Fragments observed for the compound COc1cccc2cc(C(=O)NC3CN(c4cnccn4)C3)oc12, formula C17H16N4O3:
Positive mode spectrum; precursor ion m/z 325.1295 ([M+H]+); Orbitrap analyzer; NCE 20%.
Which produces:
108.0555 21
134.0710 486
175.0390 42
307.1191 43
325.1294 999
